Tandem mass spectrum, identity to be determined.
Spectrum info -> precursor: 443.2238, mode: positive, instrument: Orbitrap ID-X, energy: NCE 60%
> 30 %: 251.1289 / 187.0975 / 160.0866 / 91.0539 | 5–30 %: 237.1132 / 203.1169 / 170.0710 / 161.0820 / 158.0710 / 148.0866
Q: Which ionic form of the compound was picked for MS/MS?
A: [M+H]+
Q: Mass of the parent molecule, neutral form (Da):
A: 442.2169
Q: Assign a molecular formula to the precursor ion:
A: C27H28FN4O+
Q: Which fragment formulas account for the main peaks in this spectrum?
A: 170.0710 C10H8N3+, 160.0866 C9H10N3+, 91.0539 C7H7+
Q: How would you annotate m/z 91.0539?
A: C7H7+
Q: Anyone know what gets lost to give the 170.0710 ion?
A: C17H20FNO
Q: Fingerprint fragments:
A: 91.0539 = benzyl/tropylium
Q: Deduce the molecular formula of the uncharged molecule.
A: C27H27FN4O
Q: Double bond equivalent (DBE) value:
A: 16
Q: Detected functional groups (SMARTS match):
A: amide; aniline nitrogen; benzene ring; pyridine; indole; piperazine; aryl fluoride
Q: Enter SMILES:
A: C1CN(C(=O)CCc2cn(Cc3ccccc3F)c3ccccc23)CCN1c1ccccn1
Q: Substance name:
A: 3-{1-[(2-FLUOROPHENYL)METHYL]-1H-INDOL-3-YL}-1-[4-(PYRIDIN-2-YL)PIPERAZIN-1-YL]PROPAN-1-ONE
